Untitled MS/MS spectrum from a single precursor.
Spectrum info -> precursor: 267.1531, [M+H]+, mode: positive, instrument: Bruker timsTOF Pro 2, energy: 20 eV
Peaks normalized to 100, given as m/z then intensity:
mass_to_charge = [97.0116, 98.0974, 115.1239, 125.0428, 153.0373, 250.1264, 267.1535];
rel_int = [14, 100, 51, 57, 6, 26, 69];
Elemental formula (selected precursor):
C14H23N2OS+
What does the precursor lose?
H3N (ammonia) to 250.1264
What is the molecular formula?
C14H22N2OS
Give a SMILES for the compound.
CC(Cc1cccs1)C(=O)N1CCC(N)CC1C
